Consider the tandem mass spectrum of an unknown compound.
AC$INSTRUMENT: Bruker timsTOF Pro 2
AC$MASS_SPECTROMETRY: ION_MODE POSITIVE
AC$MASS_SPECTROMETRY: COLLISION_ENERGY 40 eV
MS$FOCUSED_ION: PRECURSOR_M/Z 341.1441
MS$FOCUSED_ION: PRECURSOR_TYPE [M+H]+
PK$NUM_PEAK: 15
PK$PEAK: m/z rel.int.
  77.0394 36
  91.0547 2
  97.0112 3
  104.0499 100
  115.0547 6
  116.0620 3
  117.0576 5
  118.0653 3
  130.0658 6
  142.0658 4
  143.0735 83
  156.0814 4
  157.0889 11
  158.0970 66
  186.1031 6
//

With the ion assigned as [M+H]+, the free molecule has mass 341.1441 - 1.0073 = 340.1368.
Formula: C18H20N4OS, +3.1 ppm, RDBE 11 (one of 60 candidates at 10 ppm).
Fragment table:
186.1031 C11H12N3+, loss of C7H9NOS
77.0394 C6H5+, loss of C12H16N4OS; phenyl
For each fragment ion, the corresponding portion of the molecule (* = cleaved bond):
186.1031 *C(C)(C)c1cn(-c2ccccc2)nn1
77.0394 *c1ccccc1
Annotation: CC(C)(NC(=O)CCc1cccs1)c1cn(-c2ccccc2)nn1, C18H20N4OS
